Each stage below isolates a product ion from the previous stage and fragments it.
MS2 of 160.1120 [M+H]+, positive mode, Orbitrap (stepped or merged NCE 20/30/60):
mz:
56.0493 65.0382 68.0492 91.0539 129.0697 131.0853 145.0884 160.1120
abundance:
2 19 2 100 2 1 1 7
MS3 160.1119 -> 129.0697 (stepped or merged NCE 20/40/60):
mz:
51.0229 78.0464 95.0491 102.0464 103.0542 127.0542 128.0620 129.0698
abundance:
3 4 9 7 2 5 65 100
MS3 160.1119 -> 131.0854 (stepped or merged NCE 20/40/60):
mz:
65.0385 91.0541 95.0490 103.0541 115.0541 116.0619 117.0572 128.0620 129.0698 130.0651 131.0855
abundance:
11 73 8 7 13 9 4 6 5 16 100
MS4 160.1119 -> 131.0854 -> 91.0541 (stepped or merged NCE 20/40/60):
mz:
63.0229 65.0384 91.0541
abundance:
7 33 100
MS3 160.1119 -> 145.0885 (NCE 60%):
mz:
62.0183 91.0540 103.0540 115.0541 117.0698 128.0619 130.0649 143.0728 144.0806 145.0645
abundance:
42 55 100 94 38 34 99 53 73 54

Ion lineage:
C11H14N+ -(CH5N)-> C10H9+
C11H14N+ -(CH3N)-> C10H11+ -(C3H4)-> C7H7+
C11H14N+ -(CH3)-> C10H11N+
1. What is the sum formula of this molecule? C11H13N
2. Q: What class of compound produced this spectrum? Phenylmethylamines
3. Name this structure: pargyline
4. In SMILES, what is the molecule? C#CCN(C)Cc1ccccc1
